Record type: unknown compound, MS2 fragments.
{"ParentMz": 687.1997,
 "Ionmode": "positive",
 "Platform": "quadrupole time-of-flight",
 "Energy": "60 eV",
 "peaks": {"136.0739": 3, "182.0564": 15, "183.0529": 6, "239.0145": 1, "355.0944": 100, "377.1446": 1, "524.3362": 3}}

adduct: [2M+Na]+
neutral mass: 332.1055
precursor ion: C28H32N12NaO4S2+
formula: C14H16N6O2S
rdbe: 10
groups: sulfonamide; benzene ring; pyrazole
smiles: CC(C)n1cc(S(=O)(=O)Nc2ncn(-c3ccccc3)n2)cn1
